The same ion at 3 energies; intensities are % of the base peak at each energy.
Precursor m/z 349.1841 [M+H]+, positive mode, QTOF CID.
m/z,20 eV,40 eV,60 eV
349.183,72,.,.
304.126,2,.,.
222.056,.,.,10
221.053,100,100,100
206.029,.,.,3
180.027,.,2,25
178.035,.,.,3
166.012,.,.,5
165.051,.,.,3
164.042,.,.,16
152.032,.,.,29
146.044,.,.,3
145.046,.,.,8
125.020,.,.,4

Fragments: 221.053 C11H7F2N2O+
Formula: C18H22F2N4O
Smiles: CN(C)C1CCN(C(=O)c2cn(C)nc2-c2ccc(F)cc2F)CC1
